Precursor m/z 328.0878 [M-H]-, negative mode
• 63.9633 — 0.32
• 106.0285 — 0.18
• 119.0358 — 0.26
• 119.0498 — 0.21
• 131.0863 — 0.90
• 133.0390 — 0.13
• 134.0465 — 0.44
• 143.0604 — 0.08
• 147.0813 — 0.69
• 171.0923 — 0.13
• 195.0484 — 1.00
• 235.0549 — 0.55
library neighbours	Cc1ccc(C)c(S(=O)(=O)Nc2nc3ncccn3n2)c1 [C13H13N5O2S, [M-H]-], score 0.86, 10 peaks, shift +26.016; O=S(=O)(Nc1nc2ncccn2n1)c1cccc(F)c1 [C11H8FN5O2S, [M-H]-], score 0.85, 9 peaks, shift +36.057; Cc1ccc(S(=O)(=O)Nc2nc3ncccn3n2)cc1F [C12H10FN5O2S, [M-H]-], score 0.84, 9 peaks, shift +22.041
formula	C15H15N5O2S
fragments	195.0484 C10H11O2S-, 134.0465 C5H4N5-, 131.0863 C10H11-, 119.0358 C5H3N4-, 63.9633 O2S-
smiles	O=S(=O)(Nc1nc2cnccn2n1)c1ccc2c(c1)CCCC2
instrument	Bruker timsTOF Pro 2
collision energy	60 eV
ccs	179.7
